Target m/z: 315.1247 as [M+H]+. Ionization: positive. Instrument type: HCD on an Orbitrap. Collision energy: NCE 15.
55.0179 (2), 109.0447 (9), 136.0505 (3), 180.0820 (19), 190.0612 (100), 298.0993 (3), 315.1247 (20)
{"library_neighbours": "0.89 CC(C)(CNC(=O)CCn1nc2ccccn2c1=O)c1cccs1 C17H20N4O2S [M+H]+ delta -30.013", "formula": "C16H15FN4O2", "fragments": "298.0993 C16H13FN3O2+; 190.0612 C9H8N3O2+; 180.0820 C10H11FNO+; 136.0505 C6H6N3O+; 109.0447 C7H6F+", "name": "N-[(4-fluorophenyl)methyl]-3-{4-oxo-4H,5H-pyrazolo[1,5-a]pyrazin-5-yl}propanamide", "smiles": "O=C(CCn1ccn2nccc2c1=O)NCc1ccc(F)cc1"}
